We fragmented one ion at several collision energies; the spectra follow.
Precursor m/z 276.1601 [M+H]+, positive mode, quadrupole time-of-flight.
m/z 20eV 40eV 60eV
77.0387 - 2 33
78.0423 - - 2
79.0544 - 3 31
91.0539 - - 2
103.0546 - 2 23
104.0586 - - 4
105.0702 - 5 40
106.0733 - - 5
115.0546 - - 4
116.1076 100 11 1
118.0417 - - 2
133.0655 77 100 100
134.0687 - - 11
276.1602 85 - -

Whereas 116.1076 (C6H14NO+) is the most intense fragment under gentle conditions, 133.0655 (C9H9O+) prevails under harsh ones.
Q: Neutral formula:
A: C16H21NO3
Q: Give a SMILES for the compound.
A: CC1CN(C(=O)Cc2ccc3c(c2)CCO3)C(C)CO1
